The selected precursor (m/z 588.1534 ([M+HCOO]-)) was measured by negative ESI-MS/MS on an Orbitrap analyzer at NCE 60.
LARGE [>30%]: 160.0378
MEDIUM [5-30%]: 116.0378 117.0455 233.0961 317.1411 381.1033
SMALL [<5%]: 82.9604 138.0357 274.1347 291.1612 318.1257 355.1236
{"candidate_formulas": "C26H24F3N5O3S (0.0 ppm), C12H27F6N7O8S (+1.1 ppm), C20H29N7O7S2 (-3.3 ppm), C12H28ClF6N9O4S (-4.7 ppm); 266 CHNOPSFCl formulas within 5 ppm", "formula": "C26H24F3N5O3S", "fragments": "317.1411 C19H17N4O-, 160.0378 C7H5F3N-, 117.0455 C7H5N2-", "rdbe": "16", "smiles": "c1cc(-n2nc(CCCNC(=O)Nc3ccc(C(F)(F)F)cc3)cc2-c2ccccc2)ccc1S(N)(=O)=O", "name": "PTUPB"}
